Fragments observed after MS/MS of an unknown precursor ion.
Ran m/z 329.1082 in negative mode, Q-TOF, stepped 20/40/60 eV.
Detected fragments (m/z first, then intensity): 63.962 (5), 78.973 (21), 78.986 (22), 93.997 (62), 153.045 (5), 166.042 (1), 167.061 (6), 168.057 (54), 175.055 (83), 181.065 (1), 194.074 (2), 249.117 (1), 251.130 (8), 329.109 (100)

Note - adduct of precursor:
[M-H]-
Elemental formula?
C16H18N4O2S
Predicted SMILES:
CS(=O)(=O)NC1CCCN(c2c(C#N)cnc3ccccc23)C1
